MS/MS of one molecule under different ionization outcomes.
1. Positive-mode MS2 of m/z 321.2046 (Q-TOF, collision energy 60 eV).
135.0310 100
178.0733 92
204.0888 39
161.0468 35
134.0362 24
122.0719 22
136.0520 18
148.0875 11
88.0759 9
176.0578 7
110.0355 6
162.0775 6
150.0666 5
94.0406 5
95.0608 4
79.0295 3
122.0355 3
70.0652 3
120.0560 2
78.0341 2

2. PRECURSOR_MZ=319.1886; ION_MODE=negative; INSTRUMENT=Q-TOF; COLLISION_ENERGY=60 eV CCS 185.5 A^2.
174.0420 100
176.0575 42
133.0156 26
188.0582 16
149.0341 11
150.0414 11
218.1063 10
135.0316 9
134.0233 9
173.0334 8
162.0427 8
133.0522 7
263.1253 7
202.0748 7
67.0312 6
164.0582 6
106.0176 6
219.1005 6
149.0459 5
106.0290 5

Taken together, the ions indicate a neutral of 320.1973 from 321.2046 as [M+H]+, 320.1959 from 319.1886 as [M-H]-.
1. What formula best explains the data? C15H24N6O2
2. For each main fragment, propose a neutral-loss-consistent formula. from the [M-H]- precursor, 188.0582 C8H6N5O-; 176.0575 C7H6N5O-; 174.0420 C7H4N5O-; 150.0414 C5H4N5O-; 133.0156 C5HN4O-
3. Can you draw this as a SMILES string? CC(C)(C)n1ncc2c(=O)[nH]c(N3CCN(CCO)CC3)nc21
